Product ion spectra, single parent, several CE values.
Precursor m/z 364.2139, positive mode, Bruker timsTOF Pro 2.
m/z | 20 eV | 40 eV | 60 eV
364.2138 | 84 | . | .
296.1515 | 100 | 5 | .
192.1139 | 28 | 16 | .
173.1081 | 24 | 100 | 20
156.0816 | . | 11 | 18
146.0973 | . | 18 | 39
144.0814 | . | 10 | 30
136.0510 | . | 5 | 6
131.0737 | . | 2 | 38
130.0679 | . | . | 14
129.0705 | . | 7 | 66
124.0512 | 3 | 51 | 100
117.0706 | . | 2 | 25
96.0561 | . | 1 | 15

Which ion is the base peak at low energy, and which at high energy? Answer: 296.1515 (C16H18N5O+) and 124.0512 (C5H6N3O+), respectively.
{"adduct": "[M+H]+", "formula": "C21H25N5O", "smiles": "Cc1cc(NC(=O)N2CCc3c(CC#N)cccc3C2)nn1C(C)C1CC1"}
